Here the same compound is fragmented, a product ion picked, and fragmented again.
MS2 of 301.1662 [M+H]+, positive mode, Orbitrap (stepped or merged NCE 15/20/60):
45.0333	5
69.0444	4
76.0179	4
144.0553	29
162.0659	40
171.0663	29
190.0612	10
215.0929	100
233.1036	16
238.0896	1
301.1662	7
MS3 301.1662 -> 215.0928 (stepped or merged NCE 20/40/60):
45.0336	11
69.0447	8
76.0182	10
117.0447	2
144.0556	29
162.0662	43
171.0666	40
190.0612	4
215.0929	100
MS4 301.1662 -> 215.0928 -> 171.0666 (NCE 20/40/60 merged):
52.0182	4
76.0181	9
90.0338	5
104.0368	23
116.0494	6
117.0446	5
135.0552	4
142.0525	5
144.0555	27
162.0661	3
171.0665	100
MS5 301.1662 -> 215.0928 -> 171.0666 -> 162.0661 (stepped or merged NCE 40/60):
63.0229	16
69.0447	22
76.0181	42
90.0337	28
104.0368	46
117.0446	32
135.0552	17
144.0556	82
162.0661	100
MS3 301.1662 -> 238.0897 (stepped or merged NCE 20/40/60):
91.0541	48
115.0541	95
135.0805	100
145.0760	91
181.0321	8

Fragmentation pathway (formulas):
C16H21N4O2+ -(C5H10O)-> C11H11N4O+ -(C2H4O)-> C9H7N4+
{"formula": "C16H20N4O2", "smiles": "C(=O)(c1cc(-n2cccn2)ccn1)N1CCOCC1(C)CC"}
